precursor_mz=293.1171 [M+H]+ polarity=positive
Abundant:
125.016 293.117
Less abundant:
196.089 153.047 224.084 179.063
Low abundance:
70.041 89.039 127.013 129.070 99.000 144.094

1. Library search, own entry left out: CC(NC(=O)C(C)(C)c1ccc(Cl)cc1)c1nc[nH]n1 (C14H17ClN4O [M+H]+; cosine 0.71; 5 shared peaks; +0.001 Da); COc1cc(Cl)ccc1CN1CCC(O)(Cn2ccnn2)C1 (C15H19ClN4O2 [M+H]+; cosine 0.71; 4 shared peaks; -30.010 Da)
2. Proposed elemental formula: C14H17ClN4O
3. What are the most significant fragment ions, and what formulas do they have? 196.089 C11H15ClN+; 153.047 C9H10Cl+; 125.016 C7H6Cl+
4. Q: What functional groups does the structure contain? amide, benzene ring, aryl chloride
5. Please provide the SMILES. CC(Cc1ccc(Cl)cc1)NC(=O)C(C)n1cncn1
6. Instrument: Bruker timsTOF Pro 2
7. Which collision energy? 20/40/60 eV combined
8. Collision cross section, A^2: 160.8
